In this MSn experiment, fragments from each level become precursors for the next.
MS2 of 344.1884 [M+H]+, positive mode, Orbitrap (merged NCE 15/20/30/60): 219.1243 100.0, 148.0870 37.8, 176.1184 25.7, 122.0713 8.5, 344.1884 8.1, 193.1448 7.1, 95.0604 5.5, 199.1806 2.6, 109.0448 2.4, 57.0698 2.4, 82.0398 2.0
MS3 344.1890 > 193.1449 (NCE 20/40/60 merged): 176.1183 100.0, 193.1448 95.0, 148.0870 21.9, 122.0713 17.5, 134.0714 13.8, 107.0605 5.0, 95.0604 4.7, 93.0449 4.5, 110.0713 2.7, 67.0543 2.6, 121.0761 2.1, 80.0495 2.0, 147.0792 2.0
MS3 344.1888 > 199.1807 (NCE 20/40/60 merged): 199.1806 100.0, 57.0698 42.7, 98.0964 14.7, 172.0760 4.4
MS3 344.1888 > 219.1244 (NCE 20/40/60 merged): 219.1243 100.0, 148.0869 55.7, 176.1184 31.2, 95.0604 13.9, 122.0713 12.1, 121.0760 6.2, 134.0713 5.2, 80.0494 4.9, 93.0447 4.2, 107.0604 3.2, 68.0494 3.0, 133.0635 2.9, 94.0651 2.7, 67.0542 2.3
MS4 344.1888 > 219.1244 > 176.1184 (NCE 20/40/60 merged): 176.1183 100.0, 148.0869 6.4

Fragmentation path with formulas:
C18H23FN5O+ -(C8H6FNO)-> C10H17N4+
C18H23FN5O+ -(C7H8FN)-> C11H15N4O+ -(CHNO)-> C10H14N3+
Q: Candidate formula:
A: C18H22FN5O
Q: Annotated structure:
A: Cc1ccc(N2CCCC(NC(=O)NCc3cccc(F)c3)C2)nn1
Q: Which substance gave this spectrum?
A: 1-[(3-fluorophenyl)methyl]-3-[1-(6-methylpyridazin-3-yl)piperidin-3-yl]urea
